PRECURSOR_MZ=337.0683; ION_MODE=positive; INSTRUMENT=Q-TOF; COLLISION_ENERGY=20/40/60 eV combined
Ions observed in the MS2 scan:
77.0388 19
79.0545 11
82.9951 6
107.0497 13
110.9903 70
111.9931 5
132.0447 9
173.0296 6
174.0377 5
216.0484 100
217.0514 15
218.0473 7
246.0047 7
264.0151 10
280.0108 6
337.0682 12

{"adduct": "[M+H]+", "fragments": "216.0484 C12H10NOS+, 110.9903 C5H3OS+, 77.0388 C6H5+", "formula": "C15H16N2O3S2", "groups": "amide; sulfonamide; benzene ring; thiophene", "smiles": "Cc1c(NC(=O)c2ccsc2)cccc1S(=O)(=O)NC1CC1"}
